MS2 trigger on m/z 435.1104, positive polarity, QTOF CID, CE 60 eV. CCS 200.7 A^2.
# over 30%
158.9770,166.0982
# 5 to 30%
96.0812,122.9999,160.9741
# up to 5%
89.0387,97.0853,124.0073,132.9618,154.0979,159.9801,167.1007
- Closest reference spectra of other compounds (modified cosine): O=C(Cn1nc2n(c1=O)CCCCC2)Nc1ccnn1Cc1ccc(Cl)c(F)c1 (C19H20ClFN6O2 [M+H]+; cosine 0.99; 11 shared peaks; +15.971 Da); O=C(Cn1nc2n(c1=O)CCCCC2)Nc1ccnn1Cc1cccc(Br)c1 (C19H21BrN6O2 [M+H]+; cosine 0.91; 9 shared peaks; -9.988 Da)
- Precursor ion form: [M+H]+
- Which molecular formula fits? C19H20Cl2N6O2
- What's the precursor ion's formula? C19H21Cl2N6O2+
- Product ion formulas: 166.0982 C8H12N3O+; 158.9770 C7H5Cl2+; 124.0073 C7H5Cl+; 122.9999 C7H4Cl+
- Report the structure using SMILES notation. O=C(Cn1nc2n(c1=O)CCCCC2)Nc1ccnn1Cc1cccc(Cl)c1Cl
